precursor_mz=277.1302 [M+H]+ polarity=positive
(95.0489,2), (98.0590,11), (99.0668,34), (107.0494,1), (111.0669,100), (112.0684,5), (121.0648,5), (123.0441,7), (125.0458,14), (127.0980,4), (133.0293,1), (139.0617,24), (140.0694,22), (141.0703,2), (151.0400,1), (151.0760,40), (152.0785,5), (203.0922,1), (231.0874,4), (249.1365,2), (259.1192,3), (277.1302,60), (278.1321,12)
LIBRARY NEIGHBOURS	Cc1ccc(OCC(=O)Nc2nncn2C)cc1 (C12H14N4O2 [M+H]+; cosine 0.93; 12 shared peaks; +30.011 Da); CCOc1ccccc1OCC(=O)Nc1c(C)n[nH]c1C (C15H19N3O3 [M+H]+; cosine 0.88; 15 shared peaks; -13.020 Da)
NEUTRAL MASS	276.1222
FORMULA	C13H16N4O3
SMILES	CCOc1ccccc1OCC(=O)Nc1n[nH]c(C)n1
INSTRUMENT	Bruker timsTOF Pro 2
COLLISION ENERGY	20 eV
CCS	160.6
